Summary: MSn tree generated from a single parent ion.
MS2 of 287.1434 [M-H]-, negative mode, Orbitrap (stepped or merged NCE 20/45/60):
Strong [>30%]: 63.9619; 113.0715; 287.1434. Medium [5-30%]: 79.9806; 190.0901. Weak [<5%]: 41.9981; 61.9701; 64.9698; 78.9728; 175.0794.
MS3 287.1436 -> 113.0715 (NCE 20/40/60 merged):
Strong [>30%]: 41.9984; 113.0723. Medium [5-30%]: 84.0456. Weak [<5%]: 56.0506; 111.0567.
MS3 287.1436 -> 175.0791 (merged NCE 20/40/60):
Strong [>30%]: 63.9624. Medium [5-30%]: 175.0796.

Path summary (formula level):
C13H23N2O3S- -(C8H14O2S)-> C5H9N2O-
C13H23N2O3S- -(C5H8N2O)-> C8H15O2S-
1. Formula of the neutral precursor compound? C13H24N2O3S
2. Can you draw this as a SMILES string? O=C1CC(CNS(=O)(=O)CCC2CCCCC2)CN1
